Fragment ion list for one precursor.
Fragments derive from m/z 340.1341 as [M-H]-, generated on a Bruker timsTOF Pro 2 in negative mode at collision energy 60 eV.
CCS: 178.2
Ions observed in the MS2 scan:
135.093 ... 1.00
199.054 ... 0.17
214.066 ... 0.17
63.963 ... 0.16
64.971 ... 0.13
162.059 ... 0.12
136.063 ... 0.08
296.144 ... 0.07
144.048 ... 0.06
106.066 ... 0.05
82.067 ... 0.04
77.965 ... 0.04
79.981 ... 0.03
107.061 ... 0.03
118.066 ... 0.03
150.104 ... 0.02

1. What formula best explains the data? C15H23N3O4S
2. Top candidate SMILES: Cn1nc2c(c1S(=O)(=O)N1CCCCC1CC(=O)O)CCCC2
